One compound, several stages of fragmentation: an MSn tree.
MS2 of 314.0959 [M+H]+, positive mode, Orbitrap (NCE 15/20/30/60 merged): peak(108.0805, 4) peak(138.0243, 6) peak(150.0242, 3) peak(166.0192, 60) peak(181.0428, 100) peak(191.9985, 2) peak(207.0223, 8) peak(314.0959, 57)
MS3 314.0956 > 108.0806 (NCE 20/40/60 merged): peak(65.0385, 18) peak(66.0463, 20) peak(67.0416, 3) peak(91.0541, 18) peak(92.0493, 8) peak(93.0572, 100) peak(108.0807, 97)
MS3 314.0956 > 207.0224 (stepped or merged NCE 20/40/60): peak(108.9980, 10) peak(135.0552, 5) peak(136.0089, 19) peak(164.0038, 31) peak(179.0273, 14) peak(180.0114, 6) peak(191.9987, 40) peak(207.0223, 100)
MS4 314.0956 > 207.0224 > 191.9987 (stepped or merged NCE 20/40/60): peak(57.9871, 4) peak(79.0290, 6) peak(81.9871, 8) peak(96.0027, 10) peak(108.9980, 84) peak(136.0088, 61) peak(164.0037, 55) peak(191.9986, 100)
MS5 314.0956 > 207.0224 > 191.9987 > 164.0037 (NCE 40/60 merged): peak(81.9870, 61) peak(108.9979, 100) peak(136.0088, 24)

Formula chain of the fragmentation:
C16H16N3O2S+ -(C9H6N2O2S)-> C7H10N+
C16H16N3O2S+ -(C7H9N)-> C9H7N2O2S+ -(CH3)-> C8H4N2O2S+ -(CO)-> C7H4N2OS+
{"formula": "C16H15N3O2S", "smiles": "COc1ccc2nc(NC(=O)Nc3cccc(C)c3)sc2c1"}
